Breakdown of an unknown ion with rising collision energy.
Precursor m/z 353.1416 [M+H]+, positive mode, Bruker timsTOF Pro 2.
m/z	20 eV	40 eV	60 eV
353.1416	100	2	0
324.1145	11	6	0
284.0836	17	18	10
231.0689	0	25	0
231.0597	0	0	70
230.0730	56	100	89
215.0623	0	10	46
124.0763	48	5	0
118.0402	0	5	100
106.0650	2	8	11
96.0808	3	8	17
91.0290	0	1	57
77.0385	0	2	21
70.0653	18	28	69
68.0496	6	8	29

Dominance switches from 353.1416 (C19H18FN4O2+) to 118.0402 (C6H4N3+) across the collision energy range.
Which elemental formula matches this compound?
C19H17FN4O2
Tentative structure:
O(c1ccc(F)cc1)c1ccc(-c2noc(C3CC34CCNC4)n2)cn1
